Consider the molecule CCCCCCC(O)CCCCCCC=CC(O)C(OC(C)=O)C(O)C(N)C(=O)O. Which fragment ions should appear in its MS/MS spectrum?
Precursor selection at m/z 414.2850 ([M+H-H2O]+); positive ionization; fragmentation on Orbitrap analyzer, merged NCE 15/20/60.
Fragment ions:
mz,intensity
55.0541,30
58.0286,23
60.0442,48
67.0540,39
69.0696,21
79.0540,22
81.0696,28
95.0854,23
104.0340,27
146.0447,64
257.2263,34
261.2213,27
301.2164,36
318.2429,43
319.2268,38
334.2739,26
336.2533,53
360.2534,36
378.2640,79
396.2745,100
